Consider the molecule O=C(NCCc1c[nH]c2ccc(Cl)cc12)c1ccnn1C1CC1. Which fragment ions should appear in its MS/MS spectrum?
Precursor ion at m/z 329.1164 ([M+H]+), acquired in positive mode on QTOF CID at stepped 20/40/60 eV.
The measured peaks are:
```
add_peak(95.0247, 510) C4H3N2O+
add_peak(135.0560, 252) C7H7N2O+
add_peak(142.0658, 258) C10H8N+
add_peak(143.0738, 749) C10H9N+
add_peak(168.0809, 229)
add_peak(177.0346, 955)
add_peak(178.0414, 790) C10H9ClN+
add_peak(183.1043, 261)
add_peak(218.0737, 566)
add_peak(329.1167, 999) C17H18ClN4O+
```
CCS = 171.3
